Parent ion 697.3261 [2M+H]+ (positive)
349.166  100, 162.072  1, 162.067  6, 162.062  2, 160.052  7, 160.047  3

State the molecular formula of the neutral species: C20H20N4O2
Main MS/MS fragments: 349.166 C20H21N4O2+, 162.067 C8H8N3O+, 160.052 C8H6N3O+
Which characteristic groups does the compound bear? amide, benzene ring, pyridine, pyrrolidine, pyrazole
Name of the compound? 1'-{3-methyl-2H-pyrazolo[3,4-b]pyridine-5-carbonyl}-3,4-dihydrospiro[1-benzopyran-2,3'-pyrrolidine]
Assigned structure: Cc1[nH]nc2ncc(C(=O)N3CCC4(CCc5ccccc5O4)C3)cc12
Instrument: Bruker timsTOF Pro 2
Collision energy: 20/40/60 eV combined
CCS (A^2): 261.9
